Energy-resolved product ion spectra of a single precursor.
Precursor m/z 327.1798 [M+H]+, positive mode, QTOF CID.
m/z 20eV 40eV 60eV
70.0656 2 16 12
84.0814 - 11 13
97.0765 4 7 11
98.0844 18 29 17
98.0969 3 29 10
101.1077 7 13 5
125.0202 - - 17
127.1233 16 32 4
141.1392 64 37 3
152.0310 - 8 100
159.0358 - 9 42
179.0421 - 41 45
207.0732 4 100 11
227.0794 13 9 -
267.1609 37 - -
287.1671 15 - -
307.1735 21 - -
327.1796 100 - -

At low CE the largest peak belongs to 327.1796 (C16H22F3N4+); by high CE, 152.0310 (C8H4F2N+) is largest.
FORMULA: C16H21F3N4
NAME: 3-{[2-(4-methylpiperazin-1-yl)propyl]amino}-4-(trifluoromethyl)benzonitrile
SMILES: CC(CNc1cc(C#N)ccc1C(F)(F)F)N1CCN(C)CC1
